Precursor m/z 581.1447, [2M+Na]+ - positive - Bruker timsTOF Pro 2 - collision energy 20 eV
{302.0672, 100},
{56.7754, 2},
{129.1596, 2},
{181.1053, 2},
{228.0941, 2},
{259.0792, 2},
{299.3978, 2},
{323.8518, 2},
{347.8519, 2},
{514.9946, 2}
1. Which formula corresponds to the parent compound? C13H14ClN3O2
2. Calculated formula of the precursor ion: C26H28Cl2N6NaO4+
